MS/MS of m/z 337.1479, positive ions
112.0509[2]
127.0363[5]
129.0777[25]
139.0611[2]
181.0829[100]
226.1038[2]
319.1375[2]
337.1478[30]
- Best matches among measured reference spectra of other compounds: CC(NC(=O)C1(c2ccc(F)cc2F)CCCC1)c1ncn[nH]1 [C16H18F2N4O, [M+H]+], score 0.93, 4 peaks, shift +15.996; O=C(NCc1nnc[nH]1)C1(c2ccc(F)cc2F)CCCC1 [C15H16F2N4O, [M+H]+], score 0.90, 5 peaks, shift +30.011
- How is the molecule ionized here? [M+H]+
- Chemical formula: C16H18F2N4O2
- Which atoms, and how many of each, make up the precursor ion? C16H19F2N4O2+
- Major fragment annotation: 181.0829 C11H11F2+; 129.0777 C4H9N4O+; 127.0363 C7H5F2+
- Double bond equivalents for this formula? 9
- Top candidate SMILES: Fc1ccc(C2(C(=O)NCCc3n[nH]c(=O)[nH]3)CCCC2)c(F)c1
- So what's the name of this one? 1-(2,4-difluorophenyl)-N-[2-(5-oxo-4,5-dihydro-1H-1,2,4-triazol-3-yl)ethyl]cyclopentane-1-carboxamide
- Instrument: Bruker timsTOF Pro 2
- CE: 20 eV
- Collision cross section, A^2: 179.1
